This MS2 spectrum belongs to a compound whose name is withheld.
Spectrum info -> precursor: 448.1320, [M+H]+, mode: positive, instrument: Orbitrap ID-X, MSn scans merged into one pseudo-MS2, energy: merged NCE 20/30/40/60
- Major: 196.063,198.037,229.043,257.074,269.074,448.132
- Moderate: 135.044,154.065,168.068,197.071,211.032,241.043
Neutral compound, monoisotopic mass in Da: 447.1253. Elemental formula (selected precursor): C24H22N3O4S+. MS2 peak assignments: 269.074 C15H13N2OS+, 257.074 C14H13N2OS+, 241.043 C13H9N2OS+, 229.043 C12H9N2OS+, 198.037 C12H8NS+. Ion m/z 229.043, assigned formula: C12H9N2OS+. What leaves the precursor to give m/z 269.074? C9H9NO3. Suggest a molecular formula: C24H21N3O4S. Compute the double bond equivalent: 16. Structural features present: amide, lactam, benzene ring, pyridine. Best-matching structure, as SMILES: CCN1C(=O)c2cccnc2Sc2cc(CNC(=O)C3COc4ccccc4O3)ccc21.
